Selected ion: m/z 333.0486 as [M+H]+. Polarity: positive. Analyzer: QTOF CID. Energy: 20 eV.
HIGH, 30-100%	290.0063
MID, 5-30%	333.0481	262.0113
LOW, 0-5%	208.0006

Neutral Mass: 332.0402
Formula: C14H12N4O2S2
Precursor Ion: C14H13N4O2S2+
Fragments: 290.0063 C12H8N3O2S2+, 262.0113 C11H8N3OS2+, 208.0006 C8H6N3S2+
Groups: amide, lactam, benzene ring, thiazole
Smiles: c1cc2nc(NC(=O)C3CC(=O)N(C)C3)sc2c2ncsc12
